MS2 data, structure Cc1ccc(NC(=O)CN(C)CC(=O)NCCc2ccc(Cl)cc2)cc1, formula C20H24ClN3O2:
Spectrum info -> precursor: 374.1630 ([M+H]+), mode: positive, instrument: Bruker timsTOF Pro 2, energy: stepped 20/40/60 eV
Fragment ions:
strong (>30%): 120.0817 139.0317 168.0583 239.0953
medium (5-30%): 103.0552 191.1188 374.1644
CCS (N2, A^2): 190.7
